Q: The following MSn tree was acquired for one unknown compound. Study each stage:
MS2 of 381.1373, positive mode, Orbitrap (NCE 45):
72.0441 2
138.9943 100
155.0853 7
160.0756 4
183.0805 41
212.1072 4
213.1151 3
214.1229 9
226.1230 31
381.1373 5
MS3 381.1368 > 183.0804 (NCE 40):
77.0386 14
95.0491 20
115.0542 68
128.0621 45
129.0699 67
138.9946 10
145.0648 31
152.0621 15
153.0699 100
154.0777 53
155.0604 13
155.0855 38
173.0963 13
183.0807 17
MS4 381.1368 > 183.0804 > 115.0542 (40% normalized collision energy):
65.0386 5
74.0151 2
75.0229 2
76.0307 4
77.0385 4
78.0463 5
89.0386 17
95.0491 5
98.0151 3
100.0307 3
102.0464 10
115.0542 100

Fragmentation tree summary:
C22H22ClN2O2+ -(C9H11ClN2O)-> C13H11O+ -(C4H4O)-> C9H7+
What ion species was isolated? [M+H]+. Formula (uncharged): C22H21ClN2O2. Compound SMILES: O=C(c1ccc(Cl)cc1)N1CCC(=Cc2ccc(C3=NCCO3)cc2)CC1.
